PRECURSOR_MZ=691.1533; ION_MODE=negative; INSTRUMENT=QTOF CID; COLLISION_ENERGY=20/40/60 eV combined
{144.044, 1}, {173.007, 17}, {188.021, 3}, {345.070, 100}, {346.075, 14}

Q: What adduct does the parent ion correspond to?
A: [2M-H]-
Q: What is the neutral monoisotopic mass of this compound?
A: 346.0787
Q: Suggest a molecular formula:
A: C17H15FN2O3S
Q: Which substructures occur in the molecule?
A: sulfonamide, benzene ring, pyridine, aryl fluoride
Q: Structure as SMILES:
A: Cc1cc(S(=O)(=O)NCc2cc(=O)[nH]c3ccccc23)ccc1F
Q: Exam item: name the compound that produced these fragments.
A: 4-fluoro-3-methyl-N-[(2-oxo-1,2-dihydroquinolin-4-yl)methyl]benzene-1-sulfonamide
